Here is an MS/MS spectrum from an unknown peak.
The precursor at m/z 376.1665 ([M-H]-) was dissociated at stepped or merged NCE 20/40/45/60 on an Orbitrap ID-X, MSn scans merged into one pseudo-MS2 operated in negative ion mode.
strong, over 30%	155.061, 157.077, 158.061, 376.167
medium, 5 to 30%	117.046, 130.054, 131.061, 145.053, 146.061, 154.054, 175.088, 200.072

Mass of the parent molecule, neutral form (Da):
377.1739
Which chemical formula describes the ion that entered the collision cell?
C22H22N3O3-
Assigned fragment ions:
200.072 C12H10NO2-; 158.061 C10H8NO-; 157.077 C10H9N2-; 155.061 C10H7N2-; 146.061 C9H8NO-
What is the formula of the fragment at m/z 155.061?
C10H7N2-
Lost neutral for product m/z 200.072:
C10H12N2O
Determine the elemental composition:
C22H23N3O3
How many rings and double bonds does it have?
13
functional_groups:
amide, lactam, benzene ring
What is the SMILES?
c1(CCCC(=O)Nc2ccccc2N2CCCC2=O)ccc2c(c1)CC(=O)N2
